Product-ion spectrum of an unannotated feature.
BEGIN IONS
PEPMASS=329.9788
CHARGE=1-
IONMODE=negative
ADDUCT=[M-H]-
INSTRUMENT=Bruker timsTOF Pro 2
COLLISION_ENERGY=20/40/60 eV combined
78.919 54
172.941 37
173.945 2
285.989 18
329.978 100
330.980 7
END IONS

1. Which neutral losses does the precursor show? CO2 (carbon dioxide) to 285.989
2. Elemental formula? C12H11BrFNO4
3. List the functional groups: carboxylic acid, amide, benzene ring, morpholine, aryl fluoride, aryl bromide
4. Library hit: 4-(5-bromo-2-fluorobenzoyl)morpholine-2-carboxylic acid
5. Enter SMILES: Fc1ccc(Br)cc1C(=O)N1CCOC(C(=O)O)C1
